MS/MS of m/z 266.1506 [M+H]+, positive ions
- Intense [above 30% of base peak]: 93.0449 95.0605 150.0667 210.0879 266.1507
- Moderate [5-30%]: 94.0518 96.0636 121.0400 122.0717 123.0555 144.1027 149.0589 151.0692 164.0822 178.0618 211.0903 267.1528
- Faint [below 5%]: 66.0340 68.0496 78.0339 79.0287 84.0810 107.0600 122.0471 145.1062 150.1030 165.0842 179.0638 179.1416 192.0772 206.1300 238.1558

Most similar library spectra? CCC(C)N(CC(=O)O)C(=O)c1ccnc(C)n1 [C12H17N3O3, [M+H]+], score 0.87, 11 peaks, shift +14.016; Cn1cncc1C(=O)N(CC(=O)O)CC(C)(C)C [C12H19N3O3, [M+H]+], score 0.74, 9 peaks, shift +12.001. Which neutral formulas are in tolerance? C13H19N3O3 (+2.6 ppm), C12H24ClNO3 (-4.3 ppm), C11H16FN7 (-6.8 ppm), C13H19F4N (-7.7 ppm); 10 CHNOPSFCl formulas within 10 ppm. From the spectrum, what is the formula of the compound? C13H19N3O3. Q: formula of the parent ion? C13H20N3O3+. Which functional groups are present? ester; amide; methoxy; pyrimidine. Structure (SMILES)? CCC(C)N(CC(=O)OC)C(=O)c1ccnc(C)n1. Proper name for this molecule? methyl 2-[N-(butan-2-yl)-1-(2-methylpyrimidin-4-yl)formamido]acetate. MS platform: Bruker timsTOF Pro 2. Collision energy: 20/40/60 eV combined. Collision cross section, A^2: 163.2.
